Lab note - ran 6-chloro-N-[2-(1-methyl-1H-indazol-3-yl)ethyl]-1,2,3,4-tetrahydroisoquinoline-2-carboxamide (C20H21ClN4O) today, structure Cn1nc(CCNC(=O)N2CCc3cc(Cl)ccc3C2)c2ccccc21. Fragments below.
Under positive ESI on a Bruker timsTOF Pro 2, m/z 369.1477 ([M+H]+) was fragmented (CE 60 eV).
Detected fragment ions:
92.050=94,106.066=68,115.055=148,117.058=149,119.061=236,130.065=94,131.064=132,140.050=61
141.057=95,144.069=256,159.090=999,176.027=171
CCS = 192.8
